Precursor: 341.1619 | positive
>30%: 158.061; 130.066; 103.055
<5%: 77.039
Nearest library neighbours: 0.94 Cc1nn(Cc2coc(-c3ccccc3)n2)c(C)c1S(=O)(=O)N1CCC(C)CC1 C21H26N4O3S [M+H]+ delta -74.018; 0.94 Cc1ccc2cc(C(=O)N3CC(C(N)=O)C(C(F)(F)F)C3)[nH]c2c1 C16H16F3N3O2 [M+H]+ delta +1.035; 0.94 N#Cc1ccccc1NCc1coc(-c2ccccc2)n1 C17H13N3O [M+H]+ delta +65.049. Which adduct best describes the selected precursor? [M+H]+. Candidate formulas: C18H20N4O3 (+3.2 ppm), C15H26F2O4S (+7.8 ppm), C18H23ClF2N2 (+8.4 ppm), C11H25FN6OS2 (+9.1 ppm); 47 CHNOPSFCl formulas within 10 ppm. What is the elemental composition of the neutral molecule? C18H20N4O3. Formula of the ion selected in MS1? C18H21N4O3+. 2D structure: c1(C2CC(OC)CN2C(=O)c2cc3ccc(C)cc3[nH]2)nnc(C)o1. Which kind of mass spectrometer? Bruker timsTOF Pro 2. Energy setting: 60 eV. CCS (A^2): 183.0.
